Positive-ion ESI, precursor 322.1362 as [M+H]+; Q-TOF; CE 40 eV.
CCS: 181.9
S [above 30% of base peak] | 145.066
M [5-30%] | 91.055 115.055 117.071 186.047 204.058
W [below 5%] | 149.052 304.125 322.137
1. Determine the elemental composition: C19H16FN3O
2. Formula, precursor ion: C19H17FN3O+
3. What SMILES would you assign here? O=C(Nc1c[nH]nc1-c1ccccc1F)c1ccc2c(c1)CCC2
